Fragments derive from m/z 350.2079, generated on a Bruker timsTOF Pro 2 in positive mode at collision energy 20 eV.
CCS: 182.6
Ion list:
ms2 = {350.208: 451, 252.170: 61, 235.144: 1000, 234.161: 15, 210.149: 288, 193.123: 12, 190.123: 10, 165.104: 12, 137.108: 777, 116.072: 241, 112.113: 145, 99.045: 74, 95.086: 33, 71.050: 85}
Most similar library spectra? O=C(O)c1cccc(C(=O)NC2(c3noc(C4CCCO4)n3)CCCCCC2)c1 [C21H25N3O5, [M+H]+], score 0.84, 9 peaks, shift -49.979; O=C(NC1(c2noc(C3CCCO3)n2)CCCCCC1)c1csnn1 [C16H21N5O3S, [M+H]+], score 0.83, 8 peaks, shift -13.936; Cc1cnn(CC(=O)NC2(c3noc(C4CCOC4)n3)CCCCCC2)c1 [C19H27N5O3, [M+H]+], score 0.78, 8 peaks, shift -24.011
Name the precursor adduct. [M+H]+
Q: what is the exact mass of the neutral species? 349.2002
Q: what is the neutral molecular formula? C18H27N3O4
Functional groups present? amide
In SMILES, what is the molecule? C1CCCC(NC(=O)C2CCCO2)(c2noc(C3CCOC3)n2)CC1
